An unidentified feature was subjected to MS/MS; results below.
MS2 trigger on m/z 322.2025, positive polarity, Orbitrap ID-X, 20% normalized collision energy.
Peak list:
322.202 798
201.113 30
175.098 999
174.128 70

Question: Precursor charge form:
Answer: [M+H]+
Question: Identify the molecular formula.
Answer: C19H23N5
Question: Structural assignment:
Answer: Cc1cc2c(N3CCN(CCc4ccccc4)CC3)nccn2n1
